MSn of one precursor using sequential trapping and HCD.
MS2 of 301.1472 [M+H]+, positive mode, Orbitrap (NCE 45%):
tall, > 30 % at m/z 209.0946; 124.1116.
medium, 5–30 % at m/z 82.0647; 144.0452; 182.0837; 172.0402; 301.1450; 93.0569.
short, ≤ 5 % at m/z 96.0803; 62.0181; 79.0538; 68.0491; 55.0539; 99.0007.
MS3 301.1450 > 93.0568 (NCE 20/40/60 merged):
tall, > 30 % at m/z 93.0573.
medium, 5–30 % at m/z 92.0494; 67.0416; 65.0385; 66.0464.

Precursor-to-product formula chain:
C16H21N4S+ -(C10H14N3S)-> C6H7N+
Formula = C16H20N4S
Smiles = CC1CC(Nc2nc(-c3ccccc3)ns2)CN1C1CC1
